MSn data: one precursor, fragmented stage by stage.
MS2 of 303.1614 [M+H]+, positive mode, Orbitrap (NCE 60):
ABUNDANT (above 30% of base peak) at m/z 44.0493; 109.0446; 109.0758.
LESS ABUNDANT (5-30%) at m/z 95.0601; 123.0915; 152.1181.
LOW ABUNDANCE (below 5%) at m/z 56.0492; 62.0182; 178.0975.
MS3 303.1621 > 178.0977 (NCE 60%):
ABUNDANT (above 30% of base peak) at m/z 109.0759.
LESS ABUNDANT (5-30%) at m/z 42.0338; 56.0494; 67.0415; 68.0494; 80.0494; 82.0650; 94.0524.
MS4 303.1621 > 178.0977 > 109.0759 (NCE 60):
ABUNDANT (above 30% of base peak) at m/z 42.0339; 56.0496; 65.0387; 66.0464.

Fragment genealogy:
C16H20FN4O+ -(C7H8FN)-> C9H12N3O+ -(C3H3NO)-> C6H9N2+
{"formula": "C16H19FN4O", "smiles": "Cn1ncc2c1CCCN(C(=O)NCc1ccc(F)cc1)C2"}
